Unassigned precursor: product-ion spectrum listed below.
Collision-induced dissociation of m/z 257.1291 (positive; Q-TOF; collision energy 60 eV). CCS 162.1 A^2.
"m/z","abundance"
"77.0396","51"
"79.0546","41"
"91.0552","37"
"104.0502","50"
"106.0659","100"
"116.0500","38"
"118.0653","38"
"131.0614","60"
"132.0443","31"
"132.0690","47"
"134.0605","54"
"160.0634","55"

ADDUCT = [M+H]+
FORMULA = C15H16N2O2
GROUPS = amide; benzene ring; pyridine
SMILES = CC1CC1C(=O)Nc1cccc2c(=O)n(C)ccc12
